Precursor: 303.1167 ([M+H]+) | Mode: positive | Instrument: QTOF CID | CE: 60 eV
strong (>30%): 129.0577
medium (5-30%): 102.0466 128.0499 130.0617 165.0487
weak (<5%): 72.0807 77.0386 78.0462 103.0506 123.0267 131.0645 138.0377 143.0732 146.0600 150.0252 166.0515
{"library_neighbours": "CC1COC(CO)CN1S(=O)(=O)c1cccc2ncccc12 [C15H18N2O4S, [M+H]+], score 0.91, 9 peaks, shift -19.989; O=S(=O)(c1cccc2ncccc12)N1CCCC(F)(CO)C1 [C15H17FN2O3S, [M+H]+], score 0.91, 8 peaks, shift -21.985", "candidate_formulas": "C7H20FN6O2PS (+1.4 ppm), C16H18N2O2S (+1.7 ppm), C13H19FN2O3S (-2.0 ppm); 49 CHNOPSFCl formulas within 10 ppm", "formula": "C16H18N2O2S", "rdbe": "9", "smiles": "CC1(C)C2CN(S(=O)(=O)c3cccc4ccncc34)CC21", "name": "8-({6,6-dimethyl-3-azabicyclo[3.1.0]hexan-3-yl}sulfonyl)isoquinoline"}
